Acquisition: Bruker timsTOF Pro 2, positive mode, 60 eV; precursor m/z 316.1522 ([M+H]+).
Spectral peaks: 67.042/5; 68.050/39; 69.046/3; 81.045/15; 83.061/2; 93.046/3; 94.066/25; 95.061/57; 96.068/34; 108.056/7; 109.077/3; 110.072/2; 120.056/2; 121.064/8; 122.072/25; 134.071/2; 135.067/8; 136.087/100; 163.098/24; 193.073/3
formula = C14H17N7O2
smiles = Cn1nc(C2CC2)nc1Cn1cnc2c1c(=O)n(C)c(=O)n2C
name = 7-[(3-cyclopropyl-1-methyl-1H-1,2,4-triazol-5-yl)methyl]-1,3-dimethyl-2,3,6,7-tetrahydro-1H-purine-2,6-dione
